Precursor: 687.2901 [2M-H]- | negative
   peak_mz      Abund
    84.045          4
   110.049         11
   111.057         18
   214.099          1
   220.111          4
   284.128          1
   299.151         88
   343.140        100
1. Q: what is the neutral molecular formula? C17H20N4O4
2. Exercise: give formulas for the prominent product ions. 220.111 C11H14N3O2-; 111.057 C5H7N2O-
3. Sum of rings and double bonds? 10
4. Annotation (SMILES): CC(C)c1nc(C2(NC(=O)c3cccc(C(=O)O)n3)CCCC2)no1
5. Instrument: Bruker timsTOF Pro 2
6. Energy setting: 40 eV
7. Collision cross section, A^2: 257.6
